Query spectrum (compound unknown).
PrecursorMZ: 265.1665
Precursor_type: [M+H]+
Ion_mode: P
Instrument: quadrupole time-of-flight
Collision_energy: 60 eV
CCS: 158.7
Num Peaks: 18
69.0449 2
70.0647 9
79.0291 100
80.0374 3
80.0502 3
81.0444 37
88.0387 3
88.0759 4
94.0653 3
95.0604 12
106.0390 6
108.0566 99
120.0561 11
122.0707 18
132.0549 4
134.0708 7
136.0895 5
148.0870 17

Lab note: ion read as [M+H]+, so M = 265.1665 - 1.0073 = 264.1592 Da.
Formula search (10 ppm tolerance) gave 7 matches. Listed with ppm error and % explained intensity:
C10H21FN4O3 -2.1 ppm, 37%
C13H20N4O2 +2.3 ppm, 100%
C11H25N2O3P -4.0 ppm, 47%
C12H25ClN2O2 -4.7 ppm, 43%
Scoring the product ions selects C13H20N4O2 (mass error +2.3 ppm, RDBE 6).
With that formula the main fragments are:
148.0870 C8H10N3+, loss of C5H11NO2
122.0707 C6H8N3+, loss of C7H13NO2
108.0566 C5H6N3+, loss of C8H15NO2
81.0444 C4H5N2+, loss of C9H16N2O2
79.0291 C4H3N2+, loss of C9H18N2O2
The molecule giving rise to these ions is CCOC(=O)CN1CCCN(c2cnccn2)CC1 (C13H20N4O2).
